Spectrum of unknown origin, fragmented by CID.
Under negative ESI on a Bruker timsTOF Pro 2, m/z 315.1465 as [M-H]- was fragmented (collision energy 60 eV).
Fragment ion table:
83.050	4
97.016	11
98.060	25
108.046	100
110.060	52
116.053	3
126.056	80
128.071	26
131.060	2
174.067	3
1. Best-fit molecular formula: C16H20N4O3
2. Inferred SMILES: Cc1ccc(-c2noc(NCC3(C(N)=O)CCOCC3)n2)cc1
